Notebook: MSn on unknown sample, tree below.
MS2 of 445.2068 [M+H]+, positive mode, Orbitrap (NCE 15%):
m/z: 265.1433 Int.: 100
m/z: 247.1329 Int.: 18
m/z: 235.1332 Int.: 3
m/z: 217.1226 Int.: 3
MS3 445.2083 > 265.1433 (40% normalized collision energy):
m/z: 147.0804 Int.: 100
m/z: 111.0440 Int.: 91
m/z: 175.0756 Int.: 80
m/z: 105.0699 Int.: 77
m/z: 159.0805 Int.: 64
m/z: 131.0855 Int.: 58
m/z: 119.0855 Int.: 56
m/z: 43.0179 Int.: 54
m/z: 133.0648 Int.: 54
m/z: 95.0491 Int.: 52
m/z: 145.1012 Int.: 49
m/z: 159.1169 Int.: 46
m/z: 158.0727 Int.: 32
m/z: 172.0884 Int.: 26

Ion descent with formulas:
C21H33O10+ -(C6H12O6)-> C15H21O4+
FORMULA: C21H32O10
CLASS: Prenol lipids / Sesquiterpenoids
NP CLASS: Terpenoids > Apocarotenoids
SMILES: CC(C=CC1(O)C2(C)COC1(C)CC(OC1OC(CO)C(O)C(O)C1O)C2)=CC(=O)O
